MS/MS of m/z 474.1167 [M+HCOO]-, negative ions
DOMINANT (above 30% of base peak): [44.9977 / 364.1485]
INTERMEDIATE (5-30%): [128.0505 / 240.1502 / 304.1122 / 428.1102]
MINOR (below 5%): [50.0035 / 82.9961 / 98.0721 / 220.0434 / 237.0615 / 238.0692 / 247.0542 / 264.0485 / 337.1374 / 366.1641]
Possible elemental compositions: C19H23ClF2N3O2P (+0.1 ppm), C29H19NOS (-0.6 ppm), C21H23N3O3S2 (+1.0 ppm), C15H20ClF4N5O3 (-1.4 ppm), C26H20FNO2S (-3.2 ppm); 110 CHNOPSFCl formulas within 5 ppm. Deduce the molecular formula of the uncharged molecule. C21H23N3O3S2. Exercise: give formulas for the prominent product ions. 428.1102 C21H22N3O3S2-; 364.1485 C21H22N3OS-; 304.1122 C15H18N3O2S-; 247.0542 C12H11N2O2S-; 240.1502 C15H18N3-; 82.9961 C4H3S-. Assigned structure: CC1=C(c2ccccc2)S(=O)(=O)N=C1N1CCCN(C(=O)Cc2cccs2)CC1. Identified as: 1-[4-(4-METHYL-1,1-DIOXIDO-5-PHENYL-3-ISOTHIAZOLYL)-1,4-DIAZEPAN-1-YL]-2-(2-THIENYL)ETHANONE. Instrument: Orbitrap ID-X, MSn scans merged into one pseudo-MS2. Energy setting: NCE 15/20/40/60 merged.
